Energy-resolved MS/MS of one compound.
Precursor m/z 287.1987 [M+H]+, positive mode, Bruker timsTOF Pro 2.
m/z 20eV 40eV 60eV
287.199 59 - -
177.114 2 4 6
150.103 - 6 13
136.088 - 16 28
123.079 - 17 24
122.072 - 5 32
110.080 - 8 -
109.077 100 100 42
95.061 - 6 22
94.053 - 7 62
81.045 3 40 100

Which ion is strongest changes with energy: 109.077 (C6H9N2+) at the low end, 81.045 (C4H5N2+) at the high end.
1. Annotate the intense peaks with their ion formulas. 150.103 C8H12N3+, 136.088 C7H10N3+, 123.079 C6H9N3+, 122.072 C6H8N3+, 109.077 C6H9N2+, 95.061 C5H7N2+, 94.053 C5H6N2+, 81.045 C4H5N2+
2. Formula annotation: C15H22N6
3. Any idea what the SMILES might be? n1c(N2CCN(Cc3cnn(CC)c3)CC2)ccnc1C
4. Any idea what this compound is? 4-{4-[(1-ethyl-1H-pyrazol-4-yl)methyl]piperazin-1-yl}-2-methylpyrimidine
